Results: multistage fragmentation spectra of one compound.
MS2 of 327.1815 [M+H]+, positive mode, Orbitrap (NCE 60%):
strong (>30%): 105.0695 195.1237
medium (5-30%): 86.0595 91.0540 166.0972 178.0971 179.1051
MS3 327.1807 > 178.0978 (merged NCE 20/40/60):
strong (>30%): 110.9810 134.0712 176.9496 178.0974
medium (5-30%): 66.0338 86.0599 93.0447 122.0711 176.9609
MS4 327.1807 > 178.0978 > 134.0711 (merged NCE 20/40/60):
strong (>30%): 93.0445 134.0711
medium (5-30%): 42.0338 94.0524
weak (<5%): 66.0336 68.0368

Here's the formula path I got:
C18H23N4O2+ -(C9H11NO)-> C9H12N3O+ -(C2H4O)-> C7H8N3+
Question: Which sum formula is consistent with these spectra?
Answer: C18H22N4O2
Question: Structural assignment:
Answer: O=C(CCc1ccccc1)NCc1nccc(N2CCOCC2)n1
